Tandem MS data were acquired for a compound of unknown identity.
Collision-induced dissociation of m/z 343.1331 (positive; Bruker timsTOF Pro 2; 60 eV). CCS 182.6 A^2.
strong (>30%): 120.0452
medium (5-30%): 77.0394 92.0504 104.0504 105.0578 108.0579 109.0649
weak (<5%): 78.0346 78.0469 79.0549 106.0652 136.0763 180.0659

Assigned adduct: [M+H]+. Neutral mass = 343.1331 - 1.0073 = 342.1258 Da.
Accurate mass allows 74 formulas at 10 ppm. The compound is C15H22N2O5S (+2.6 ppm, 6 rings plus double bonds).
Interpreting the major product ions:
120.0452 C7H6NO+, loss of C8H17NO4S
105.0578 C7H7N+, loss of C8H16NO5S
104.0504 C7H6N+, loss of C8H17NO5S
92.0504 C6H6N+, loss of C9H17NO5S
77.0394 C6H5+, loss of C9H18N2O5S; phenyl
Candidate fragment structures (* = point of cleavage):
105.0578 *CNc1ccc(*)cc1
104.0504 *CNc1ccc(*)cc1
92.0504 *Nc1ccc(*)cc1
77.0394 *c1ccc(*)cc1
Match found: C15H22N2O5S / COC(=O)CNc1ccc(S(=O)(=O)N2CC(C)OC(C)C2)cc1
